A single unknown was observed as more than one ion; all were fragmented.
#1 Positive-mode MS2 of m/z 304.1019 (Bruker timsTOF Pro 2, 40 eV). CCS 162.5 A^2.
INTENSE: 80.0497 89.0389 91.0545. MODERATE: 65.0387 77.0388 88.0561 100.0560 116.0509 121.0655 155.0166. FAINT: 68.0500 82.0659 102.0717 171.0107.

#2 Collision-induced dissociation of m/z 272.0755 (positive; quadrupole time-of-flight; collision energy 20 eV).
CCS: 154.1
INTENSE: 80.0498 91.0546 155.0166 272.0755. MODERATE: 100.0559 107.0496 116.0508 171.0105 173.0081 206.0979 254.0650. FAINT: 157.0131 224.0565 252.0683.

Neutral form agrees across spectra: 303.0946 from 304.1019 as [M+H]+; 303.0944 from 272.0755 as [M+H-CH3OH]+.
What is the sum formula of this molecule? C13H18FNO4S
Propose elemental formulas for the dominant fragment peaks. from the [M+H]+ precursor, 116.0509 C5H7FNO+, 100.0560 C5H7FN+, 91.0545 C7H7+, 89.0389 C7H5+, 80.0497 C5H6N+
Top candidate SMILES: COCc1cccc(S(=O)(=O)N2CC(F)CC2CO)c1
